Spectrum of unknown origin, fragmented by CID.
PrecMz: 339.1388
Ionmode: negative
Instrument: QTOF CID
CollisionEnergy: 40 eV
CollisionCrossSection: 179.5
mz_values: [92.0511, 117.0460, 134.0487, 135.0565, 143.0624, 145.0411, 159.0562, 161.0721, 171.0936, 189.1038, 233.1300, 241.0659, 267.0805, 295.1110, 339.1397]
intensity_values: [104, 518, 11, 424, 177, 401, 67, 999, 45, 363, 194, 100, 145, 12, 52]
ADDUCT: [M-H]-
FORMULA: C16H24N2O4S
SMILES: c1cccc(C(=O)NC2CC(O)C2(C)C)c1NS(=O)(=O)CCC
